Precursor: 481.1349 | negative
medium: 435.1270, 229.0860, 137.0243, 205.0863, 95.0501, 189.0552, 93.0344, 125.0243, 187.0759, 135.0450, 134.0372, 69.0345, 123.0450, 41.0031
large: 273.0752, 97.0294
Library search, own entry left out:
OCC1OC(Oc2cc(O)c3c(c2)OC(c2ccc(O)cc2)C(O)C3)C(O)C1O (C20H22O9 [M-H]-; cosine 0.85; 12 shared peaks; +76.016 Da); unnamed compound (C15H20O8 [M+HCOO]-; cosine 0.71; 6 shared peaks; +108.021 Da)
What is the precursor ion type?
[M+HCOO]-
So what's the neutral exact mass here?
436.1369
Formulas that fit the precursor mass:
C21H24O10 (-0.6 ppm), C17H35Cl2O4PS (-0.9 ppm), C26H20N4OS (+2.1 ppm), C14H22ClFN8O5 (-4.3 ppm), C14H20F3N8O3P (+4.3 ppm); 124 CHNOPSFCl formulas within 5 ppm
What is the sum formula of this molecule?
C21H24O10
Formula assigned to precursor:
C22H25O12-
Major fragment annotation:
435.1270 C21H23O10-, 273.0752 C15H13O5-, 97.0294 C5H5O2-
Connectivity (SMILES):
OCC1OC(Oc2cc(O)c3c(c2)OC(c2ccc(O)cc2)C(O)C3)C(O)C(O)C1O
From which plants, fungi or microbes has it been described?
Wisteria floribunda
Which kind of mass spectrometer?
Orbitrap ID-X, MSn scans merged into one pseudo-MS2
Which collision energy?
stepped or merged NCE 15/20/40/60
